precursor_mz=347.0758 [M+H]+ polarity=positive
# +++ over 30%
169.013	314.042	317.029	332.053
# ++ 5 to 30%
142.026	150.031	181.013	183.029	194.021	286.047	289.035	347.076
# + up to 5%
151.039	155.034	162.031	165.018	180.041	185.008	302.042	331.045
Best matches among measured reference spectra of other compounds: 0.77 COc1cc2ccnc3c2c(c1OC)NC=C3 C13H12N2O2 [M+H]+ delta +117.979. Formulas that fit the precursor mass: C10H15Cl2F3N6 (-0.6 ppm), C17H14O8 (-1.0 ppm), C10H17ClF2N4O3S (+2.1 ppm), C16H12F2N4OS (-4.2 ppm); 60 CHNOPSFCl formulas within 5 ppm. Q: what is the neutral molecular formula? C17H14O8. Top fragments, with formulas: 332.053 C16H12O8+; 317.029 C15H9O8+; 314.042 C16H10O7+. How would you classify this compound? Flavonoids. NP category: Shikimates and Phenylpropanoids > Flavonoids > Flavones. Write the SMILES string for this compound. c1(O)ccc(O)c(OC)c1-c1cc(=O)c2c(O)cc(O)c(OC)c2o1. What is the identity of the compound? Ganhuangenin. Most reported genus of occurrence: Scutellaria. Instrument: Orbitrap ID-X. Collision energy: NCE 45.
